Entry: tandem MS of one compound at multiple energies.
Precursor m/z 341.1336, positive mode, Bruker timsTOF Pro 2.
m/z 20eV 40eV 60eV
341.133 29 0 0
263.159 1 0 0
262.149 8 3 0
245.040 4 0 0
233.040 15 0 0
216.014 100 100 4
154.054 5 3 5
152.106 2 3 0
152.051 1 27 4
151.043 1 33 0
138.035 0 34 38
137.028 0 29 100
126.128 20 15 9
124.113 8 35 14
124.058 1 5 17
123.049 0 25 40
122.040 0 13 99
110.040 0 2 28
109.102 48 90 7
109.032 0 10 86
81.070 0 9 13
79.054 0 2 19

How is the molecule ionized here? [M+H-CH3OH]+. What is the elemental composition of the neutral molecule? C17H25FN2O4S. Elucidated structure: COC1(CNC(=O)c2cc(F)ccc2NS(C)(=O)=O)CCC(C)CC1. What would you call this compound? 5-fluoro-2-methanesulfonamido-N-[(1-methoxy-4-methylcyclohexyl)methyl]benzamide.
